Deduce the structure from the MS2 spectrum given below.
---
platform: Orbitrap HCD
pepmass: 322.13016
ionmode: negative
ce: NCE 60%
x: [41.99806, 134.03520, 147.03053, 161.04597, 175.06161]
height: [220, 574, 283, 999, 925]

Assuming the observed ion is [M-H]-, M is 322.13016 + 1.0073 = 323.1374 Da.
For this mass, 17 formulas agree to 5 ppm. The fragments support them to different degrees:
C12H17F4N5O +1.6 ppm, 26%
C16H21NO6 +1.7 ppm, 7%
C17H17N5O2 -2.4 ppm, 100%
C10H22F4N3O2P -3.5 ppm, 81%
C11H22ClF4N3O -4.1 ppm, 74%
Most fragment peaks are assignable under C17H17N5O2, so it is kept (-2.4 ppm, RDBE 12).
Top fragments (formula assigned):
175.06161 C8H7N4O-, loss of C9H9NO
161.04597 C7H5N4O-, loss of C10H11NO
147.03053 C6H3N4O-, loss of C11H13NO
41.99806 CNO-, loss of C16H16N4O; cyanate
Substructures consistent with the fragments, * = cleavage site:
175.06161 *n1cnc2nc3n(c2c1=O)CCC3
This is N-benzyl-2-(4-oxo-4,6,7,8-tetrahydro-3H-pyrrolo[2,1-f]purin-3-yl)acetamide (C17H17N5O2): O=C(Cn1cnc2nc3n(c2c1=O)CCC3)NCc1ccccc1
